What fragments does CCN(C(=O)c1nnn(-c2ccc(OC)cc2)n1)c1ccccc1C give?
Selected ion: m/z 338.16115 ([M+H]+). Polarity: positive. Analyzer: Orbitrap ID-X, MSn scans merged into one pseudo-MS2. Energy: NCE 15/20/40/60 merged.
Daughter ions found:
-----
41.03862 | 6
52.03076 | 21
63.02284 | 8
64.03065 | 8
65.03848 | 13
67.05410 | 8
77.03842 | 8
79.04158 | 8
91.05406 | 9
92.02545 | 15
95.04894 | 40
122.05982 | 100
134.05987 | 22
135.05508 | 22
162.09125 | 16
338.16021 | 10
-----
